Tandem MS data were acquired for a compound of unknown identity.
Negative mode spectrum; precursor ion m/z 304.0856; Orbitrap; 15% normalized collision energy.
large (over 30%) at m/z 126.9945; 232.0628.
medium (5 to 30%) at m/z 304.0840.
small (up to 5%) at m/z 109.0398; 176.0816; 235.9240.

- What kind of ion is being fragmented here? [M-H]-
- Which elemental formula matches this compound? C15H16ClN3O2
- Structural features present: amide, benzene ring, pyrimidine, aryl chloride
- Structure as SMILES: Cc1cc(CNC(=O)C(C)Oc2cccc(Cl)c2)ncn1
